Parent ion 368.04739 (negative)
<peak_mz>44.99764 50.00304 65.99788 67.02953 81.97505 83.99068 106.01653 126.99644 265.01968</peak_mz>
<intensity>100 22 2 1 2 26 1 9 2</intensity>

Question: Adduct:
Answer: [M+HCOO]-
Question: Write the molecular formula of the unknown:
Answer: C14H14ClN3O2S
Question: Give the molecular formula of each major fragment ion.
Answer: 83.99068 C3H2NS-; 50.00304 C3N-
Question: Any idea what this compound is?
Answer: N4-[2-(4-CHLOROPHENYL)ETHYL]-N2-METHYL-1,3-THIAZOLE-2,4-DICARBOXAMIDE
Question: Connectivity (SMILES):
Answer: C(=O)(NC)c1nc(C(=O)NCCc2ccc(Cl)cc2)cs1
Question: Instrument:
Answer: Orbitrap ID-X
Question: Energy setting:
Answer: NCE 60
